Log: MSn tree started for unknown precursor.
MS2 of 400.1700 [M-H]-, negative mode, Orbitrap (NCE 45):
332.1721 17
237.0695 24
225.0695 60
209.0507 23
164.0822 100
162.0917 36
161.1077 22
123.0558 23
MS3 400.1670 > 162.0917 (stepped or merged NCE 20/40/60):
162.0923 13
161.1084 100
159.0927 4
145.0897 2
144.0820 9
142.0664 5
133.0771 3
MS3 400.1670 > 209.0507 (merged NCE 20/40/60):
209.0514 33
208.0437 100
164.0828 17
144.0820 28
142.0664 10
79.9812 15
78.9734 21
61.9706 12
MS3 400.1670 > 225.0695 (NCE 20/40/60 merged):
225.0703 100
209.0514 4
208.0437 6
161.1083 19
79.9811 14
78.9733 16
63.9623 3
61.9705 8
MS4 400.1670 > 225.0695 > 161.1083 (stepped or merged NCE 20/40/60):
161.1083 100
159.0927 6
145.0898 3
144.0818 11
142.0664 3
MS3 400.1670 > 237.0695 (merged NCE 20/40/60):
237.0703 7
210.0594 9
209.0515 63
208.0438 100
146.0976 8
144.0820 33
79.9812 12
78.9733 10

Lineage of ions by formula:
C21H26N3O3S- -(C11H14N2O2S)-> C10H12NO-
C21H26N3O3S- -(C11H15N2O)-> C10H11NO2S-
C21H26N3O3S- -(C11H13NO)-> C10H13N2O2S- -(O2S)-> C10H13N2-
C21H26N3O3S- -(C10H13NO)-> C11H13N2O2S-
Formula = C21H27N3O3S
Smiles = CN(C)C(=O)c1cccc(CCNC2CCCc3ccc(S(N)(=O)=O)cc32)c1
